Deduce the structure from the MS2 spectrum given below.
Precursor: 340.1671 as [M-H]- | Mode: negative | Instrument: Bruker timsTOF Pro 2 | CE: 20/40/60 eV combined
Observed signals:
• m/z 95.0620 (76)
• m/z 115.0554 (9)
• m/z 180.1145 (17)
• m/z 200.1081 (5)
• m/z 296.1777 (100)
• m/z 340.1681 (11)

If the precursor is [M-H]-, then M = 340.1671 + 1.0073 = 341.1744 Da.
Got 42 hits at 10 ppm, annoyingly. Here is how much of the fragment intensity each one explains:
C19H23N3O3 +1.3 ppm, 100%
C16H24FN3O4 -2.1 ppm, 100%
C9H21F2N9O3 +2.4 ppm, 96%
C13H24N7O2P +4.3 ppm, 100%
C12H20FN9O2 +5.8 ppm, 100%
Equal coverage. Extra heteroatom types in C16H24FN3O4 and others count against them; C19H23N3O3 stands (+1.3 ppm, RDBE 10).
Product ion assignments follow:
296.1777 C18H22N3O-, loss of carbon dioxide (CO2)
200.1081 C13H14NO-, loss of C6H8N2O2
180.1145 C9H14N3O-, loss of C10H8O2
115.0554 C9H7-, loss of C10H15N3O3
95.0620 C5H7N2-, loss of C14H15NO3
Here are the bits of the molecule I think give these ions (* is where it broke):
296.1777 *C1CC(NC(=O)CC(C)n2nc(C)cc2C)c2ccccc21
200.1081 *C(C)CC(=O)NC1CC(*)c2ccccc21
180.1145 *NC(=O)CC(C)n1nc(C)cc1C
115.0554 *C1CC(*)c2ccccc21
The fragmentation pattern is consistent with Cc1cc(C)n(C(C)CC(=O)NC2CC(C(=O)O)c3ccccc32)n1, formula C19H23N3O3.
